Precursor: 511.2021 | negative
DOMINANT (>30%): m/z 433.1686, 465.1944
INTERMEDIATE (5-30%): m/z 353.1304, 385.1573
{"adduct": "[M+HCOO]-", "candidate_formulas": "C25H30N4O3S (+0.1 ppm), C16H32FN8O3PS (-0.2 ppm), C24H35Cl2F3O (+4.7 ppm); 112 CHNOPSFCl formulas within 5 ppm", "formula": "C25H30N4O3S", "precursor_ion": "C26H31N4O5S-", "fragments": "465.1944 C25H29N4O3S-, 433.1686 C24H25N4O2S-", "class": "Organic acids and derivatives > Carboxylic acids and derivatives > Amino acids, peptides, and analogues", "smiles": "C(CSC)C(NC(=O)c1ccc(CNCc2cnc[nH]2)cc1-c1ccccc1C)C(=O)OC", "instrument": "Orbitrap ID-X", "collision_energy": "NCE 20"}
